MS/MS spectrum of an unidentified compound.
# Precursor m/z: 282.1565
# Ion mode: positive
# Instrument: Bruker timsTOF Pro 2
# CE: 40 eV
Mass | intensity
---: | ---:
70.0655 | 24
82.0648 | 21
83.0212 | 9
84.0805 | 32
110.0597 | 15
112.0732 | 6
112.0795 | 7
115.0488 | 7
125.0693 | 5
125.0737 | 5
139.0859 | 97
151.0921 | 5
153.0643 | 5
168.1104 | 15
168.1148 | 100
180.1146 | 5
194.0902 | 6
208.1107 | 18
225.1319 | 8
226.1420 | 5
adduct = [M+H]+
formula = C12H19N5O3
smiles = CNC(=O)NCC(=O)N1CCCC(c2nc(C)no2)C1
